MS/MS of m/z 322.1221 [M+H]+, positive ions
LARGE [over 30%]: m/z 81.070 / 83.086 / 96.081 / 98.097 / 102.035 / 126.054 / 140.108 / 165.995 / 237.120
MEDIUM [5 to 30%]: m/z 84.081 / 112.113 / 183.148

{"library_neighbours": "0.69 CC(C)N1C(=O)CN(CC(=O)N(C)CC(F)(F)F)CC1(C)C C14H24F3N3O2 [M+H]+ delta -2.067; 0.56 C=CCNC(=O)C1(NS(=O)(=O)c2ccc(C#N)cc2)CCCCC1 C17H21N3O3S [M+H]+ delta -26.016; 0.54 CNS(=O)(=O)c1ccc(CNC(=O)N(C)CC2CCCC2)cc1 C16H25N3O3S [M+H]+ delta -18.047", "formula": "C15H19N3O3S", "smiles": "C1CCCC(NS(=O)(=O)c2ccc(C#N)cc2)(C(=O)NC)C1", "instrument": "Bruker timsTOF Pro 2", "collision_energy": "40 eV", "ccs": "174.7"}
